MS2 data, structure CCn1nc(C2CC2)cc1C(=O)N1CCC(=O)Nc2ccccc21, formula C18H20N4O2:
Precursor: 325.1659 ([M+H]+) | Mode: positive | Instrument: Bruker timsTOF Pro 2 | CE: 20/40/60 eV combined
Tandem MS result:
S [over 30%]:
135.0564 [C7H7N2O+] 163.0874 [C9H11N2O+] 325.1668 [C18H21N4O2+]
M [5 to 30%]:
77.0393 [C6H5+] 119.0613 [C7H7N2+] 147.0563 [C8H7N2O+] 225.1142 [C13H13N4+]
W [up to 5%]:
145.0766 [C9H9N2+] 297.1351 [C16H17N4O2+]
